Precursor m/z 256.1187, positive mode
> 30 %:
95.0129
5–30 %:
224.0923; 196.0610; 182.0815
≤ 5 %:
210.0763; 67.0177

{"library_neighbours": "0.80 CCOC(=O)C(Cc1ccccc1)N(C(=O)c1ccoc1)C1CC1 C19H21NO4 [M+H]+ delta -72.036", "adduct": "[M+H]+", "formula": "C12H17NO5", "smiles": "CCOC(=O)CN(CCOC)C(=O)c1ccoc1", "instrument": "Bruker timsTOF Pro 2", "collision_energy": "20/40/60 eV combined", "ccs": "152.0"}
